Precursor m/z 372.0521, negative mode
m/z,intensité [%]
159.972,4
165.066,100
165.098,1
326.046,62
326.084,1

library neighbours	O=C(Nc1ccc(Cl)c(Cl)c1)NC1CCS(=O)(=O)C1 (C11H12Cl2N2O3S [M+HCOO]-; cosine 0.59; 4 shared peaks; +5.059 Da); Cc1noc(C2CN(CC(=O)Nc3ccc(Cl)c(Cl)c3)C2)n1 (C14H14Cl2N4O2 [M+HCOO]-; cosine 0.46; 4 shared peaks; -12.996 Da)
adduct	[M+HCOO]-
neutral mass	327.0541
formula	C14H15Cl2N3O2
rdbe	8
smiles	Cn1cccc1C(O)CNC(=O)Nc1ccc(Cl)c(Cl)c1
instrument	Orbitrap ID-X
collision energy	NCE 15%
